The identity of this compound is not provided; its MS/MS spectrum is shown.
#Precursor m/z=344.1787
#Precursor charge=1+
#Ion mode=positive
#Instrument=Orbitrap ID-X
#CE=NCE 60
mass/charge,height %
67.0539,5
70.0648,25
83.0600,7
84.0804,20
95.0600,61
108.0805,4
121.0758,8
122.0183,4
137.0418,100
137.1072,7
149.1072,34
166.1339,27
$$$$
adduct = [M+H]+
neutral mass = 343.1718
precursor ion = C19H26N3OS+
fragments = 166.1339 C9H16N3+; 149.1072 C9H13N2+; 137.1072 C8H13N2+; 137.0418 C8H9S+; 121.0758 C7H9N2+; 95.0600 C5H7N2+; 84.0804 C5H10N+; 70.0648 C4H8N+
diagnostic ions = 84.0804 = tetrahydropyridinium (piperidine type)
formula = C19H25N3OS
rdbe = 9
groups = amide, thioether, benzene ring, piperidine, pyrazole
smiles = CSc1ccc(CCC(=O)N2CCCC(c3cnn(C)c3)C2)cc1
